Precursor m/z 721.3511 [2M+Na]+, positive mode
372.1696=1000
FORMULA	C18H24FN3O3
RDBE	8
INSTRUMENT	Bruker timsTOF Pro 2
COLLISION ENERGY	40 eV
CCS	268.2
